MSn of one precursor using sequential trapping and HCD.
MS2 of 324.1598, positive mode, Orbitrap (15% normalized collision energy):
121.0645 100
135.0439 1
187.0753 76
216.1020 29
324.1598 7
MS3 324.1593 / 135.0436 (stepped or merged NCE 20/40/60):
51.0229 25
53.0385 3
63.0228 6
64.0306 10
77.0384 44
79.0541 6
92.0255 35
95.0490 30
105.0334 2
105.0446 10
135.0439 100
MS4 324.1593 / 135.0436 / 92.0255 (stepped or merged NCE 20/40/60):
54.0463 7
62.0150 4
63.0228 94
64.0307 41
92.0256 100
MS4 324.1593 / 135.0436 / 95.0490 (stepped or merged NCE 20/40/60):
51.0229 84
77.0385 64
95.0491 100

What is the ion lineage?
C20H22NO3+, minus C12H15NO gives C8H7O2+, minus C2H3O gives C6H4O+
C20H22NO3+, minus C12H15NO gives C8H7O2+, minus C2O gives C6H7O+
Note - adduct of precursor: [M+H]+. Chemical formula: C20H21NO3. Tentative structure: COc1ccc(CNC(=O)c2oc3c(C)c(C)ccc3c2C)cc1.
